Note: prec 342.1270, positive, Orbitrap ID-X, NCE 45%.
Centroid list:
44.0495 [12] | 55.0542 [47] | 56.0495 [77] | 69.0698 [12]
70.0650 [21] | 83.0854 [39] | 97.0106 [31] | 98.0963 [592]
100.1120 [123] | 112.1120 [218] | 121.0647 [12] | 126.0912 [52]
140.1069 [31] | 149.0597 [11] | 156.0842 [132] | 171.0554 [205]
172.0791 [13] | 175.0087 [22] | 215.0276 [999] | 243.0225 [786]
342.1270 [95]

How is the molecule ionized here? [M+H]+
Proposed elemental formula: C18H19N3O2S
Canonical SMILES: C(Sc1ncnc2c1oc1ccccc12)C(=O)N1CCC(C)CC1
